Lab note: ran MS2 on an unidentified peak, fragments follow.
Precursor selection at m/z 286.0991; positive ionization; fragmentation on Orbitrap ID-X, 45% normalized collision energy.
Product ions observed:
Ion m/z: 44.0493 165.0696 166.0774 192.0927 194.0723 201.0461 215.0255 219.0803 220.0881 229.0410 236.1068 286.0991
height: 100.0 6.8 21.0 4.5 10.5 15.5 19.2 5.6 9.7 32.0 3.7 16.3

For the [M+H]+ case the neutral comes to 286.0991 - 1.0073 = 285.0918 Da.
A 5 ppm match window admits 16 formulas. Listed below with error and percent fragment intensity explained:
C16H16NO2P -0.1 ppm, 100%
C7H14ClF2N7O +0.6 ppm, 100%
C17H16ClNO -0.8 ppm, 98%
C15H12FN3O2 +1.6 ppm, 90%
Coverage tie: C17H16ClNO and C16H16NO2P. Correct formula C17H16ClNO, mass error -0.8 ppm, RDBE 10.
Major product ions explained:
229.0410 C14H10ClO+, loss of C3H7N
215.0255 C13H8ClO+, loss of C4H9N
201.0461 C13H10Cl+, loss of C4H7NO
166.0774 C13H10+, loss of C4H7ClNO
44.0493 C2H6N+, loss of C15H11ClO
Portions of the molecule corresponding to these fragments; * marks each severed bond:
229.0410 *C1c2ccccc2Oc2ccc(Cl)cc2C1*
How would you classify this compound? Benzoxepines / Dibenzoxepines
Solution: Asenapine (C17H16ClNO), SMILES CN1CC2c3ccccc3Oc3ccc(Cl)cc3C2C1.
